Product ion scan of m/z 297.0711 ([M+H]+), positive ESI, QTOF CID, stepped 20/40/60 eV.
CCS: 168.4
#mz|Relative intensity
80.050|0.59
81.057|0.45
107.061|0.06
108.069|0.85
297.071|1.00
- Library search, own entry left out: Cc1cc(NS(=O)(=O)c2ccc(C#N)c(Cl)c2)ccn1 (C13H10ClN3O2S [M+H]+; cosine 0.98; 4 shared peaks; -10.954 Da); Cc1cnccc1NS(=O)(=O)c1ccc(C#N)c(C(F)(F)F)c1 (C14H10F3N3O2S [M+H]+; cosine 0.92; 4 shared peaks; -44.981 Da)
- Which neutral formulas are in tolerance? C13H13FN2O3S (+2.5 ppm), C10H11F3N2O5 (+6.1 ppm), C10H17O8P (-7.7 ppm); 60 CHNOPSFCl formulas within 10 ppm
- Which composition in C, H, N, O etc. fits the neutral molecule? C13H13FN2O3S
- Molecular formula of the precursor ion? C13H14FN2O3S+
- Assign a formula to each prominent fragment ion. 108.069 C6H8N2+; 107.061 C6H7N2+; 80.050 C5H6N+
- Identify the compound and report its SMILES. COc1cc(S(=O)(=O)Nc2ccc(C)nc2)ccc1F
